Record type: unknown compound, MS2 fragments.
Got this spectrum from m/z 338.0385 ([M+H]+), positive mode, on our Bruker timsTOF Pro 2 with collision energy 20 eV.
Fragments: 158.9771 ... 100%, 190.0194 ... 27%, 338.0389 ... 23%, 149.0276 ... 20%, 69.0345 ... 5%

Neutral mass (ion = [M+H]+): 338.0385 - 1.0073 = 337.0312 Da.
Elemental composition C13H17Cl2NO3S (+1.8 ppm, RDBE 5), picked from 109 formulas within 10 ppm.
How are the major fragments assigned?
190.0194 C8H10Cl2N+, loss of C5H8O3S
158.9771 C7H5Cl2+, loss of C6H13NO3S
149.0276 C5H9O3S+, loss of C8H9Cl2N
69.0345 C4H5O+, loss of C9H13Cl2NO2S
These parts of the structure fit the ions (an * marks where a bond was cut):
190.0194 *N(C)Cc1cccc(Cl)c1Cl
158.9771 *Cc1cccc(Cl)c1Cl
149.0276 *C(=O)C(C)CS(C)(=O)=O
69.0345 *CC(C)C(*)=O
Note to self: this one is CC(CS(C)(=O)=O)C(=O)N(C)Cc1cccc(Cl)c1Cl, C13H17Cl2NO3S.
Caveat: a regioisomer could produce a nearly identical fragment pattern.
